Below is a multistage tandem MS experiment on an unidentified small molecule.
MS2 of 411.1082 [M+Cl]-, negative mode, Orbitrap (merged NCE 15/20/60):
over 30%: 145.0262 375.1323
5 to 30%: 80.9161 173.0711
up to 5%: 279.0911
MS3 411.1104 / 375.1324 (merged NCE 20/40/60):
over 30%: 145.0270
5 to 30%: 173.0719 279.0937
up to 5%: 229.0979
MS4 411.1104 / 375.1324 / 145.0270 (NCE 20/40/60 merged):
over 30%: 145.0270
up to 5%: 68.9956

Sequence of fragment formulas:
C20H19ClF3N2O2-, minus ClH gives C20H18F3N2O2-, minus C13H14N2O2 gives C7H4F3-
formula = C20H19F3N2O2
smiles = CCC(=O)N1CCCc2ccc(NC(=O)c3ccccc3C(F)(F)F)cc21
